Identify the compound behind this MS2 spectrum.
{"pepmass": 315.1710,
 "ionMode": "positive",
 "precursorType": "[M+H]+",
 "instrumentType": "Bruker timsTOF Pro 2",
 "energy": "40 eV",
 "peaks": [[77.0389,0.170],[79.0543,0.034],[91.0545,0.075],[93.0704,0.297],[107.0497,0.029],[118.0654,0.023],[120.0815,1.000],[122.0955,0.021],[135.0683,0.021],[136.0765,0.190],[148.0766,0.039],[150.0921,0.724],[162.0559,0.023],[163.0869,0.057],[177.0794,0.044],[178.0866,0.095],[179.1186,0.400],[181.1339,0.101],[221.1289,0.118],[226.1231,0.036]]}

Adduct [M+H]+ -> M = 315.1710 - 1.0073 = 314.1637 Da
Against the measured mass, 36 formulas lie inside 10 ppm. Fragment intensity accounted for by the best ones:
C11H22N8OS 0.0 ppm, 98%
C18H22N2O3 +2.2 ppm, 99%
C12H23N6O2P +5.5 ppm, 99%
C11H19FN8O2 +7.1 ppm, 99%
Fragment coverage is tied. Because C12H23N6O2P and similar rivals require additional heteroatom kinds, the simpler C18H22N2O3 is chosen (+2.2 ppm; RDBE 9).
My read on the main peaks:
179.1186 C10H15N2O+, loss of C8H8O2
150.0921 C9H12NO+, loss of C9H11NO2
136.0765 C8H10NO+, loss of C10H13NO2
120.0815 C8H10N+, loss of C10H13NO3
93.0704 C7H9+, loss of C11H14N2O3
Assign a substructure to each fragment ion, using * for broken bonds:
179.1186 *N(C)Cc1ncc(C)c(OC)c1C
150.0921 *Cc1ncc(C)c(OC)c1C
136.0765 *c1ncc(C)c(OC)c1C
120.0815 *Cc1ncc(C)c(*)c1C
The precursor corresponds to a C18H22N2O3 species with structure COc1c(C)cnc(CN(C)C(=O)COc2ccccc2)c1C.
